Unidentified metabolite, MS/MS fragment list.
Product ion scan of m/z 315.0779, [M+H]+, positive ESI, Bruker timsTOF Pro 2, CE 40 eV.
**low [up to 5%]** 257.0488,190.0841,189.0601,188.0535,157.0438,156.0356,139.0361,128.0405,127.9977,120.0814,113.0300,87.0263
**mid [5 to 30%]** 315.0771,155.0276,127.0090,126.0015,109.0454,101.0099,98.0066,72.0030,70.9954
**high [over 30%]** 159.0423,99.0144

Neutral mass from [M+H]+: 315.0779 - 1.0073 = 314.0706 Da.
Got 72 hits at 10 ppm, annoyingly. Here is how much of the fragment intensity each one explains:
C9H11FN8O2S -1.1 ppm, 100%
C14H13F3N2OS +1.8 ppm, 100%
C11H14F4N2O2S -1.9 ppm, 99%
C8H15FN4O6S +3.2 ppm, 100%
C9H11FN8O2S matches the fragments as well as C14H13F3N2OS; still, the formula is C14H13F3N2OS (+1.8 ppm, RDBE 8).
Consistent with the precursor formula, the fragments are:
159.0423 C8H6F3+, loss of C6H8N2OS
155.0276 C6H7N2OS+, loss of C8H7F3
126.0015 C5H4NOS+, loss of C9H10F3N
Parts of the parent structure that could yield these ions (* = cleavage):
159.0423 *C(c1ccccc1)C(F)(F)F
155.0276 *N(C)C(=O)c1scnc1C
126.0015 *C(=O)c1scnc1C
The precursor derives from N,4-dimethyl-N-(2,2,2-trifluoro-1-phenylethyl)-1,3-thiazole-5-carboxamide (C14H13F3N2OS), SMILES c1(C(N(C)C(=O)c2scnc2C)C(F)(F)F)ccccc1.
Isomers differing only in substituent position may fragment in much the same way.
